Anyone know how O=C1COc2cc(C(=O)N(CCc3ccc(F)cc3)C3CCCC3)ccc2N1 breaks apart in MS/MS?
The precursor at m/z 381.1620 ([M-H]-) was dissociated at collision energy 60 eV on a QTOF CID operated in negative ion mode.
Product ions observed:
msms <- data.frame(mz = c(117.022, 118.030, 119.038, 120.045, 147.032, 148.041, 160.042, 161.048, 175.052, 203.048, 216.102, 229.099, 231.113, 241.098, 243.113, 271.108),
  intensity = c(5, 24, 12, 20, 31, 9, 7, 13, 38, 9, 11, 10, 24, 32, 100, 11),
  label = c("C7H3NO-", "C7H4NO-", "C7H5NO-", "C7H6NO-", "C8H5NO2-", NA, NA, "C9H7NO2-", "C9H7N2O2-", NA, "C13H14NO2-", "C13H13N2O2-", "C13H15N2O2-", "C14H13N2O2-", "C14H15N2O2-", "C15H15N2O3-"))
CCS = 200.7
